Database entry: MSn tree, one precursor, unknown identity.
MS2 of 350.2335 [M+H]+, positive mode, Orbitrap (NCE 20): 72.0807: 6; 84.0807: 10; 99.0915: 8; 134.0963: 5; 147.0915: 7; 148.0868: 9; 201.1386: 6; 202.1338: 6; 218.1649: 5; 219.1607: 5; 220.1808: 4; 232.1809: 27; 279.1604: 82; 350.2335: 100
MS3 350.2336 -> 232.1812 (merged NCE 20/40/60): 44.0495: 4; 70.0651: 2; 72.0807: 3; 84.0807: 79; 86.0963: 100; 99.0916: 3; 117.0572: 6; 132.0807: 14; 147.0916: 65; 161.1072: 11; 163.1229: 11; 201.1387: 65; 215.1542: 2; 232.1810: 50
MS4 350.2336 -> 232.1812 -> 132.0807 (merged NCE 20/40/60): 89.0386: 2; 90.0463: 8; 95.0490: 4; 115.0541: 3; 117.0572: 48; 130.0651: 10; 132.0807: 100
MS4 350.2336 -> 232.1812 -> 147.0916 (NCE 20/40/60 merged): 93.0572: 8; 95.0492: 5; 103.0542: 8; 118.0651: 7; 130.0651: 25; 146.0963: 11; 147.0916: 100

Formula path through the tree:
C21H28N5+ -(C7H6N2)-> C14H22N3+ -(C5H12N2)-> C9H10N+
C21H28N5+ -(C7H6N2)-> C14H22N3+ -(C5H11N)-> C9H11N2+
{"formula": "C21H27N5", "class": "Organoheterocyclic compounds > Quinolines and derivatives > Aminoquinolines and derivatives", "smiles": "NCCCCN(Cc1nc2ccccc2[nH]1)C1CCCc2cccnc21"}
